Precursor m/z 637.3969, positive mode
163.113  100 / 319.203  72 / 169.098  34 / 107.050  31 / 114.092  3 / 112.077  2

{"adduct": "[2M+H]+", "formula": "C18H26N2O3", "diagnostic_ions": "107.050 = hydroxybenzyl", "smiles": "c1cc(OCC(C)C)ccc1CNC(=O)NC1CC2CCC1O2", "name": "1-{[4-(2-methylpropoxy)phenyl]methyl}-3-[(1S,2R,4R)-7-oxabicyclo[2.2.1]heptan-2-yl]urea", "instrument": "Bruker timsTOF Pro 2", "collision_energy": "40 eV", "ccs": "269.6"}
